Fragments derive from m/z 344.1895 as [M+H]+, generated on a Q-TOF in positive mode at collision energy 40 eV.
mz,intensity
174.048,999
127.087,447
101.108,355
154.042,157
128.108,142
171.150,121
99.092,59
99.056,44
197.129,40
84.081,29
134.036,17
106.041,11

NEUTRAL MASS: 343.1820
PRECURSOR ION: C15H24F2N5O2+
FRAGMENTS: 197.129 C10H17N2O2+, 174.048 C6H6F2N3O+, 171.150 C9H19N2O+, 128.108 C7H14NO+, 127.087 C6H11N2O+, 101.108 C5H13N2+, 99.092 C5H11N2+, 99.056 C4H7N2O+
FORMULA: C15H23F2N5O2
RDBE: 6
GROUPS: amide; urea; pyrazole
SMILES: CC(C)C(=O)N1CCCN(C(=O)Nc2ccn(CC(F)F)n2)CC1
